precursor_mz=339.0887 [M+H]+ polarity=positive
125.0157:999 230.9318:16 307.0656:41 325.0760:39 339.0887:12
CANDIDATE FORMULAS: C19H15ClN2O2 (-2.3 ppm), C10H17ClFN6O2P (-2.6 ppm), C12H14F4N4OS (-3.0 ppm); 52 CHNOPSFCl formulas within 5 ppm
FORMULA: C19H15ClN2O2
SMILES: COC(=O)c1nn(Cc2ccc(Cl)cc2)c2c1Cc1ccccc1-2
NAME: methyl 1-(4-chlorobenzyl)-1,4-dihydroindeno[1,2-c]pyrazole-3-carboxylate
INSTRUMENT: Orbitrap ID-X
COLLISION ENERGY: NCE 30
